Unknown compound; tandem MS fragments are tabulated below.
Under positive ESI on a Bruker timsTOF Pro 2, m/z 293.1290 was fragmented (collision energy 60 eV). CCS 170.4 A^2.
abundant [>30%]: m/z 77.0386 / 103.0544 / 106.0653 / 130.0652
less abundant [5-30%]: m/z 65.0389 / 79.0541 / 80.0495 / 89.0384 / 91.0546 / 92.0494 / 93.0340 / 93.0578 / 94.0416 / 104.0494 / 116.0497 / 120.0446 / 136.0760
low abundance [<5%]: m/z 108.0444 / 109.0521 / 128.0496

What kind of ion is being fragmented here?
[M+H]+
Propose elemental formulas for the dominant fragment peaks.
136.0760 C8H10NO+, 130.0652 C9H8N+, 116.0497 C8H6N+, 106.0653 C7H8N+, 104.0494 C7H6N+, 103.0544 C8H7+, 91.0546 C7H7+, 77.0386 C6H5+
MolecularFormula:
C18H16N2O2
How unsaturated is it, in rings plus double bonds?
12
2D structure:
c12ccccc1N(C(=O)CCc1ccc(C#N)cc1)CCO2
